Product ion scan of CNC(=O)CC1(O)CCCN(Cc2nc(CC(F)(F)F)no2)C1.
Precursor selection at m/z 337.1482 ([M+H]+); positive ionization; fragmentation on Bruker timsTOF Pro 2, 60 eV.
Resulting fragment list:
m/z          相対強度         帰属
======================================
167.1183     25           C9H15N2O+
138.0916     30           C8H12NO+
136.0763     68
124.0759     31           C7H10NO+
112.0761     76           C6H10NO+
110.0961     26           C7H12N+
109.0883     40
108.0813     61           C7H10N+
96.0811      100          C6H10N+
94.0651      29           C6H8N+
91.0542      20
81.0700      61           C6H9+
80.0494      32           C5H6N+
79.0542      31           C6H7+
77.0388      17
69.0335      19           C4H5O+
